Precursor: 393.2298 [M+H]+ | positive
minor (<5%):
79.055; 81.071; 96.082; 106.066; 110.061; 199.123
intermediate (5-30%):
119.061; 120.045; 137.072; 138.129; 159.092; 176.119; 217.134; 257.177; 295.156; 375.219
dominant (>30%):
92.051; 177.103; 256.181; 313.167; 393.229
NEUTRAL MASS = 392.2212
CANDIDATE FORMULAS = C20H29FN4O3 (+0.4 ppm), C22H33ClN2O2 (-1.4 ppm), C20H37FO2S2 (+1.6 ppm), C23H28N4O2 (+3.3 ppm), C13H32N10S2 (-7.0 ppm); 54 CHNOPSFCl formulas within 10 ppm
FORMULA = C23H28N4O2
FRAGMENTS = 375.219 C23H27N4O+, 313.167 C17H21N4O2+, 256.181 C16H22N3+, 217.134 C13H17N2O+, 177.103 C10H13N2O+, 159.092 C10H11N2+, 120.045 C7H6NO+, 92.051 C6H6N+
GROUPS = amide; pyridine; piperazine
SMILES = Cc1cccc(C(=O)N2CC3(CCCC3)N(C(=O)c3cccc(C)n3)CC2C)n1
INSTRUMENT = Bruker timsTOF Pro 2
COLLISION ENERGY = 20/40/60 eV combined
CCS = 186.5
